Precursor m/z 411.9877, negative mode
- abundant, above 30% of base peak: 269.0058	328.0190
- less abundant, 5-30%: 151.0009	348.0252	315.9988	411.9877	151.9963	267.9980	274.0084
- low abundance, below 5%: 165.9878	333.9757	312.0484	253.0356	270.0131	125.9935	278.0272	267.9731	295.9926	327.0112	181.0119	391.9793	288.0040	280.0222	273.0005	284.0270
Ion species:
[M-H]-
Which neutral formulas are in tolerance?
C16H9ClFNO9 (0.0 ppm), C17H13ClFNO4S2 (-2.1 ppm), C17H4F5NO6 (-2.2 ppm); 118 CHNOPSFCl formulas within 5 ppm
Formula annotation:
C17H13ClFNO4S2
Assign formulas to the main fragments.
151.0009 C8H4FS-
Translate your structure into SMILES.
COC(=O)c1sc2cccc(F)c2c1S(=O)(=O)Nc1ccc(C)c(Cl)c1
MS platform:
Orbitrap ID-X, MSn scans merged into one pseudo-MS2
Energy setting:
stepped or merged NCE 20/30/40/60
